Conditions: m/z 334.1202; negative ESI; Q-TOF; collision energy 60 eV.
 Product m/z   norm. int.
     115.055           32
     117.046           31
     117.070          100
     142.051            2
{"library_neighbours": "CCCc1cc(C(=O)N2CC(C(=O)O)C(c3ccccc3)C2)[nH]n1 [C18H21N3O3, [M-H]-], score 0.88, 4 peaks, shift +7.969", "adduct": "[M-H]-", "formula": "C19H17N3O3", "precursor_ion": "C19H16N3O3-", "smiles": "O=C(O)C1CN(C(=O)c2cnn3ccccc23)CC1c1ccccc1"}
